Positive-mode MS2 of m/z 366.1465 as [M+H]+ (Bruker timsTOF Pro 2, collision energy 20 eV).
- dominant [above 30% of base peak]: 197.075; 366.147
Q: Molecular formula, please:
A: C15H22F3N3O2S
Q: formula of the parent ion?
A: C15H23F3N3O2S+
Q: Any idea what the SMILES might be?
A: Cc1nc(CC(C)C)c(NC(=O)N2CCOC(C(F)(F)F)C2C)s1
Q: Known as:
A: 3-methyl-N-[2-methyl-4-(2-methylpropyl)-1,3-thiazol-5-yl]-2-(trifluoromethyl)morpholine-4-carboxamide
